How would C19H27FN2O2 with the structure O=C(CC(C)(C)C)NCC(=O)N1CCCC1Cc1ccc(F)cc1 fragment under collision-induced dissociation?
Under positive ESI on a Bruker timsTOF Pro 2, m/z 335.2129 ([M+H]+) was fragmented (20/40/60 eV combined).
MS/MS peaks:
[99.082,4][C6H11O+]  [109.046,19][C7H6F+]  [135.062,6][C9H8F+]  [156.103,5][C8H14NO2+]  [163.093,6][C11H12F+]  [180.119,100][C11H15FN+]  [237.141,35][C13H18FN2O+]  [335.214,7][C19H28FN2O2+]
CCS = 176.1
